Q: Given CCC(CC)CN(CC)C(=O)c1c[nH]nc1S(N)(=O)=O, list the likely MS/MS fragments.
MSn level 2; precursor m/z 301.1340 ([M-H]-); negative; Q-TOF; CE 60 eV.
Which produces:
65.0153;0.05 77.9665;1.00 78.9746;0.02
90.0097;0.05 92.0258;0.04 93.0099;0.14
108.0202;0.05 122.0356;0.03 135.0309;0.04
150.0666;0.12 163.0619;0.07
Ion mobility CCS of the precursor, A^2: 169.1
